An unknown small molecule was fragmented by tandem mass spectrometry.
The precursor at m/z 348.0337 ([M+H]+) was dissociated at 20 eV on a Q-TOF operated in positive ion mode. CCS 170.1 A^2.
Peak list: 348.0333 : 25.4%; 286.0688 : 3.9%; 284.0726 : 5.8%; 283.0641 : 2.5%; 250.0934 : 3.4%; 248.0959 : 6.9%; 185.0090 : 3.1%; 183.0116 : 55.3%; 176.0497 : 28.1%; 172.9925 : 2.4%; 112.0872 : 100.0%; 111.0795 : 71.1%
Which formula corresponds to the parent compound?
C13H15Cl2N3O2S
Candidate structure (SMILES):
Cc1nnc(CS(=O)(=O)C(C)c2ccc(Cl)c(Cl)c2)n1C
